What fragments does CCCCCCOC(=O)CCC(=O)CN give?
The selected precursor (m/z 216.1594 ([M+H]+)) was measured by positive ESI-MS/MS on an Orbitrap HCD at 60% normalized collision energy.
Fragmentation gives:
- 86.0597 100
- 55.0176 99
- 68.0492 58
- 41.0385 28
- 43.0541 26
- 114.0547 11
- 72.0441 10
- 96.0441 10
- 69.0332 9
- 60.0442 9
- 57.0697 9
- 53.0384 8
- 44.0130 6
- 56.0493 5
- 73.0281 3
- 97.0282 3
